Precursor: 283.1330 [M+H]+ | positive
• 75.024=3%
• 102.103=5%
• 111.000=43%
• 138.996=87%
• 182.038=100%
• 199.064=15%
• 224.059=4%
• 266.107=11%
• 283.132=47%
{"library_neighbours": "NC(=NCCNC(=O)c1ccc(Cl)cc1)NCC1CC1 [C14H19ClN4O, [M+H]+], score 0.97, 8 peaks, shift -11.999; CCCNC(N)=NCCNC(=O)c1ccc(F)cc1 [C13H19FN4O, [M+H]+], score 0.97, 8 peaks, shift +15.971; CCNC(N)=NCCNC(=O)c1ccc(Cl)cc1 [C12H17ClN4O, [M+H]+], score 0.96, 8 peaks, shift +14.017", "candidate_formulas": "C9H20FN4O3P (+0.1 ppm), C11H24ClN2O2P (-2.4 ppm), C13H19ClN4O (+3.5 ppm), C13H18F4O2 (+5.1 ppm), C16H15FN4 (-8.3 ppm); 26 CHNOPSFCl formulas within 10 ppm", "formula": "C13H19ClN4O", "fragments": "266.107 C13H17ClN3O+; 182.038 C9H9ClNO+; 138.996 C7H4ClO+; 111.000 C6H4Cl+; 102.103 C4H12N3+", "neutral_losses": "H3N (ammonia) to 266.107", "smiles": "CC(C)NC(N)=NCCNC(=O)c1ccc(Cl)cc1", "instrument": "Bruker timsTOF Pro 2", "collision_energy": "stepped 20/40/60 eV", "ccs": "171.4"}
